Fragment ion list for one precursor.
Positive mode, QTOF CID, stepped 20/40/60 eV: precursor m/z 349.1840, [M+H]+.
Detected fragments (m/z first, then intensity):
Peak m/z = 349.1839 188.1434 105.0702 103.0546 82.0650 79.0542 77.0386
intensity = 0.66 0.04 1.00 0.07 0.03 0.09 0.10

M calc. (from [M+H]+): 349.1840 - 1.0073 = 348.1767 Da
Mass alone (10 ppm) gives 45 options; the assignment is C18H22F2N4O, error +1.6 ppm, RDBE 9.
My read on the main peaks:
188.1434 C13H18N+, loss of C5H5F2N3O
105.0702 C8H9+, loss of C10H14F2N4O
103.0546 C8H7+, loss of C10H16F2N4O
82.0650 C5H8N+, loss of C13H15F2N3O
79.0542 C6H7+, loss of C12H16F2N4O
77.0386 C6H5+, loss of C12H18F2N4O; phenyl
Q: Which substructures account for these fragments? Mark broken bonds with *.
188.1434 *C1CCN(Cc2ccccc2C)CC1
105.0702 *Cc1ccccc1C
103.0546 *Cc1ccccc1C
82.0650 *C1CCN(*)CC1
The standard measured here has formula C18H22F2N4O and structure Cc1ccccc1CN1CCC(NC(=O)c2cc(C(F)F)[nH]n2)CC1.
